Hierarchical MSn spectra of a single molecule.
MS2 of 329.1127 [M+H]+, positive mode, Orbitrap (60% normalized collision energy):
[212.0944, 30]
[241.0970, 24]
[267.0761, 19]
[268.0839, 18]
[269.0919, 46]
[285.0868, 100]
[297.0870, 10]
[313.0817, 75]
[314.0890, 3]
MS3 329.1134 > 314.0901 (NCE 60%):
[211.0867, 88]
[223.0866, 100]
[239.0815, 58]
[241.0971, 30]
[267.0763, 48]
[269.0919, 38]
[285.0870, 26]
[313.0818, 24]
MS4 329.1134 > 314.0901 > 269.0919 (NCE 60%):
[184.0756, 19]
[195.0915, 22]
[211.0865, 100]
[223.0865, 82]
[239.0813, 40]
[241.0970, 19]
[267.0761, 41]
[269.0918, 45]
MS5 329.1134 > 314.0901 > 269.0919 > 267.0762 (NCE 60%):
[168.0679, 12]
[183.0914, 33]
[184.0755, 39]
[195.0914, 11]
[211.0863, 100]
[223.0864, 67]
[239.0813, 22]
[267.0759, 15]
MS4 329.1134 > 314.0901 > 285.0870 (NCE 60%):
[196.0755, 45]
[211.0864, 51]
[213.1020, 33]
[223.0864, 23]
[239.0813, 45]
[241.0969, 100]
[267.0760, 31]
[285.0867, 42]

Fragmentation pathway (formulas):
C17H17N2O5+ -(CH3)-> C16H14N2O5+ -(CHO2)-> C15H13N2O3+ -(H2)-> C15H11N2O3+
C17H17N2O5+ -(CH3)-> C16H14N2O5+ -(CHO)-> C15H13N2O4+
formula: C17H16N2O5
smiles: COc1cc2nc(O)c3c(C)nc(C)c(C(=O)O)c3c2cc1OC
